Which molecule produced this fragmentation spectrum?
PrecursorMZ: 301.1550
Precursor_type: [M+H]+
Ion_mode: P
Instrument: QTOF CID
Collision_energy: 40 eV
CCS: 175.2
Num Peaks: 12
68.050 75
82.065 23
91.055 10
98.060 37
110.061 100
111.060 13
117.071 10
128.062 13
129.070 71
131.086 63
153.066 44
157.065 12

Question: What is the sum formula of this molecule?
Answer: C17H20N2O3
Question: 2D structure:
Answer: OC1(C(=O)NCc2c(C)noc2C)CCc2ccccc2C1
Question: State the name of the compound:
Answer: N-[(3,5-dimethyl-1,2-oxazol-4-yl)methyl]-2-hydroxy-1,2,3,4-tetrahydronaphthalene-2-carboxamide
